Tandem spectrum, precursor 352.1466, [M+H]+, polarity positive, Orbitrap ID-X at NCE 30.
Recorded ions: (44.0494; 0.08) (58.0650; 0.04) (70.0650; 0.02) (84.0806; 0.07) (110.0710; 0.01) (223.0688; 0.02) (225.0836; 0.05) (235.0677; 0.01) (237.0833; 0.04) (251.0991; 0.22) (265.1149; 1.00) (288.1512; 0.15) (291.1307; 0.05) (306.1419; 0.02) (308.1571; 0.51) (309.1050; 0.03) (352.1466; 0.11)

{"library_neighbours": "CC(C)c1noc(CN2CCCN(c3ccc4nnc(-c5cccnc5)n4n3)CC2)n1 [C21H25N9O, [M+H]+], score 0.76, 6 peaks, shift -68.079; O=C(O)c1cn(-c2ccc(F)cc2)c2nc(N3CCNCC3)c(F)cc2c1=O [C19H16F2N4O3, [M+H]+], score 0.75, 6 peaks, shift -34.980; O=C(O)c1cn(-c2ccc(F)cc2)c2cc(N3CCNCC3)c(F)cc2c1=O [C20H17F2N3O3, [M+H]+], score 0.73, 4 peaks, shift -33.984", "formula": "C17H19F2N3O3", "fragments": "308.1571 C16H20F2N3O+; 291.1307 C16H17F2N2O+; 288.1512 C16H19FN3O+; 265.1149 C14H15F2N2O+; 251.0991 C13H13F2N2O+; 225.0836 C11H11F2N2O+; 84.0806 C5H10N+; 44.0494 C2H6N+", "neutral_losses": "CO2 (carbon dioxide) to 308.1571", "class": "Quinoline carboxylic acids", "name": "lomefloxacin", "smiles": "CCn1cc(C(=O)O)c(=O)c2cc(F)c(N3CCNC(C)C3)c(F)c21"}
